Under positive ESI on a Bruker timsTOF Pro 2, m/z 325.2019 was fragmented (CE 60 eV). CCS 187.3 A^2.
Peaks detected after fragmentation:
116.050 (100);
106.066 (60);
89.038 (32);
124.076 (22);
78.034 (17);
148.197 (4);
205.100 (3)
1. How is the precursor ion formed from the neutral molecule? [M+H]+
2. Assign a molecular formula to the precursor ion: C19H25N4O+
3. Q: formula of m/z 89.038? C7H5+
4. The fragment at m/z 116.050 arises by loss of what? C11H19N3O
5. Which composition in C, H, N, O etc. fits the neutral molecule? C19H24N4O
6. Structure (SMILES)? CCN1C(=O)CC(CNC(C)c2ccccn2)C1c1cccnc1
